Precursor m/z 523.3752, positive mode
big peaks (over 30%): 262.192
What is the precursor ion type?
[2M+H]+
What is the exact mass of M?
261.1841
Give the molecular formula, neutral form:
C15H23N3O
Precursor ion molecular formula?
C30H47N6O2+
Instrument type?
Bruker timsTOF Pro 2
Collision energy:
20 eV
CCS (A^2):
238.0
